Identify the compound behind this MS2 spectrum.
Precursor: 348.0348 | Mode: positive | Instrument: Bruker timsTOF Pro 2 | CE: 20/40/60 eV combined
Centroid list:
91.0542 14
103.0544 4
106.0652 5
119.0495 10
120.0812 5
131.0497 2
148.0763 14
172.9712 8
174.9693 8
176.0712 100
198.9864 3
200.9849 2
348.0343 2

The [M+H]+ assignment implies a neutral mass of 348.0348 - 1.0073 = 347.0275 Da.
Allowing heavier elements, C15H14BrN3O2 fits at +1.7 ppm (RDBE 10).
Going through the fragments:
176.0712 C10H10NO2+, loss of C5H5BrN2
172.9712 C5H6BrN2+, loss of C10H9NO2
148.0763 C9H10NO+, loss of C6H5BrN2O
119.0495 C8H7O+, loss of C7H8BrN3O
91.0542 C7H7+, loss of C8H8BrN3O2; benzyl/tropylium
Substructures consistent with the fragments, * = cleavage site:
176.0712 *C(C)c1ccc2c(c1)NC(=O)CO2
172.9712 *Nc1ccc(Br)cn1
The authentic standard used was 6-{1-[(5-bromopyridin-2-yl)amino]ethyl}-3,4-dihydro-2H-1,4-benzoxazin-3-one, C15H14BrN3O2, SMILES CC(Nc1ccc(Br)cn1)c1ccc2c(c1)NC(=O)CO2.
